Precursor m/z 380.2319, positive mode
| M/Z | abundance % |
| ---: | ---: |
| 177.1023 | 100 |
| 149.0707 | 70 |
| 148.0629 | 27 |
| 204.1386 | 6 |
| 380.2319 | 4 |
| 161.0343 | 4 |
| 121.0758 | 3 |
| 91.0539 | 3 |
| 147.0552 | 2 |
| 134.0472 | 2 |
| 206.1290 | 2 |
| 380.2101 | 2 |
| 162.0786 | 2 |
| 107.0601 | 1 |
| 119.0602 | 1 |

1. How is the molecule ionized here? [M+H]+
2. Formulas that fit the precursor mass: C18H29F4N3O (-0.1 ppm), C17H34ClN3O4 (+2.2 ppm), C23H29N3O2 (-3.6 ppm); 17 CHNOPSFCl formulas within 5 ppm
3. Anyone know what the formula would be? C23H29N3O2
4. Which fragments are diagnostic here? 91.0539 = benzyl/tropylium
5. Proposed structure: CCN(C)c1ccccc1NC(=O)N1CC2(CCOCC2)C1c1ccccc1
6. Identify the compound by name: N-{2-[ethyl(methyl)amino]phenyl}-1-phenyl-7-oxa-2-azaspiro[3.5]nonane-2-carboxamide
7. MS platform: Orbitrap ID-X
8. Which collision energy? NCE 20/30/60 merged
